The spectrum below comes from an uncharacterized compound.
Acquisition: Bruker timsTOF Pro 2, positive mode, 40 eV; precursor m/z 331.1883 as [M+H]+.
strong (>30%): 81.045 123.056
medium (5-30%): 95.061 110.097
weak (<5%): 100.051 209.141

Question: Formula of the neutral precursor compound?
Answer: C16H22N6O2
Question: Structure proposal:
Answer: Cn1c(C2C(C3CC3)CCN2C(=O)CCc2c[nH]cn2)n[nH]c1=O
